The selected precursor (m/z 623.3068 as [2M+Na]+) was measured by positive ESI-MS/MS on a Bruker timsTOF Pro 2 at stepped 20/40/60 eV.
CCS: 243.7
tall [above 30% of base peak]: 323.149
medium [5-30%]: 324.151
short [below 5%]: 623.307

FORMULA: C16H20N4O2
